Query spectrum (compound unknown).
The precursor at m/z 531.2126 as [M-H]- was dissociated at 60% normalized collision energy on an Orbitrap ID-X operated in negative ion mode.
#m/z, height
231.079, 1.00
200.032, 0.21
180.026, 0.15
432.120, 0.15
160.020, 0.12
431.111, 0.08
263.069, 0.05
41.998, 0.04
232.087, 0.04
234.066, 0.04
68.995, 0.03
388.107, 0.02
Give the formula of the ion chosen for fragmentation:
C29H26F3N6O-
Proposed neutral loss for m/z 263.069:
C14H16N6
Diagnostic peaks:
41.998 = cyanate
Formula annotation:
C29H27F3N6O
Proposed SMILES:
Cc1ccc(C(=O)Nc2ccc(CN3CCN(C)CC3)c(C(F)(F)F)c2)cc1C#Cc1cnc2[nH]ncc2c1
